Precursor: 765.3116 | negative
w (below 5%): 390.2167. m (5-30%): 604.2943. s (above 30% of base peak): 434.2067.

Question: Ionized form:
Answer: [M+HCOO]-
Question: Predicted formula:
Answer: C37H48N6O5S2
Question: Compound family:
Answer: Amino acids, peptides, and analogues
Question: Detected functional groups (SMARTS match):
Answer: amide; alcohol; urea; carbamate; benzene ring; thiazole
Question: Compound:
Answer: ritonavir
Question: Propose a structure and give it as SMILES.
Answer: CC(C)c1nc(CN(C)C(=O)NC(C(=O)NC(Cc2ccccc2)CC(O)C(Cc2ccccc2)NC(=O)OCc2cncs2)C(C)C)cs1
Question: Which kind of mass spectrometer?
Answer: Orbitrap ID-X
Question: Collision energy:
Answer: NCE 20%
